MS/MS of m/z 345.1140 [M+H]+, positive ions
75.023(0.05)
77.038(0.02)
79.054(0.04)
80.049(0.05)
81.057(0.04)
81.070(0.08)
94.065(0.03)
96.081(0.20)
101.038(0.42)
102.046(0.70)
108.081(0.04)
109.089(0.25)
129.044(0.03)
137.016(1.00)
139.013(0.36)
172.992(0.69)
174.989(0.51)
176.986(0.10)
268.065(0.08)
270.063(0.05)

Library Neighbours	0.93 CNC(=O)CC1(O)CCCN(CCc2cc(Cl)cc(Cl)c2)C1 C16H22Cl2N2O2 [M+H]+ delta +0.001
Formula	C16H22Cl2N2O2
Fragments	172.992 C8H7Cl2+; 137.016 C8H6Cl+; 109.089 C7H11N+; 102.046 C8H6+; 101.038 C8H5+
Groups	amide, alcohol, tertiary amine, benzene ring, piperidine, aryl chloride
Smiles	CNC(=O)CC1(O)CCCN(CCc2c(Cl)cccc2Cl)C1
Instrument	Bruker timsTOF Pro 2
Collision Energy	60 eV
Ccs	172.8
